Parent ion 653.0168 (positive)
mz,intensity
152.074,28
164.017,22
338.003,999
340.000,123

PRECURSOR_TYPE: [2M+Na]+. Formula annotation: C14H9N3O2S2. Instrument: Bruker timsTOF Pro 2. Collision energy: 40 eV. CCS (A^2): 240.0.
